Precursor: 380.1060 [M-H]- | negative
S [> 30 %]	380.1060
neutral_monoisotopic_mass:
381.1147
Proposed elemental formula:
C20H19N3O3S
MS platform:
Orbitrap ID-X
Collision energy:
NCE 20
